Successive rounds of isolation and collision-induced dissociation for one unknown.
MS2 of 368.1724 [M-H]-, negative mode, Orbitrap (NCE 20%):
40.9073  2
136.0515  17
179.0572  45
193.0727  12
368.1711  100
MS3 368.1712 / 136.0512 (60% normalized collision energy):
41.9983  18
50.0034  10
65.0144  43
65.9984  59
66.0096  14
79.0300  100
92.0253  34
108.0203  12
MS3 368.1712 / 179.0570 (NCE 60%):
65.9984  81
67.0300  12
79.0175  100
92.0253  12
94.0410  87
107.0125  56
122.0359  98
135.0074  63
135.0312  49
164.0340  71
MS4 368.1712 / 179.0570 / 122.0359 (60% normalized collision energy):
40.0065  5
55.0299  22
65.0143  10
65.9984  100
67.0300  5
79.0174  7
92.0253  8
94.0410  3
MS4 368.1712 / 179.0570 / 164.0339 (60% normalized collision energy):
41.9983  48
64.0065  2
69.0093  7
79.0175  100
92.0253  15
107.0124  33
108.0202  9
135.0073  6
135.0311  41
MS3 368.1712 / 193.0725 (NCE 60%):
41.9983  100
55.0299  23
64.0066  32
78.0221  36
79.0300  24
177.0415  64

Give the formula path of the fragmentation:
C19H22N5O3-, minus C12H15NO gives C7H7N4O2-, minus C2H3NO gives C5H4N3O-
C19H22N5O3-, minus C12H15NO gives C7H7N4O2-, minus CH3 gives C6H4N4O2-
C19H22N5O3-, minus C11H13NO gives C8H9N4O2-
Molecular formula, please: C19H23N5O3. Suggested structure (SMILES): CCC(C)c1ccc(NC(=O)Cn2cnc3c2c(=O)n(C)c(=O)n3C)cc1.
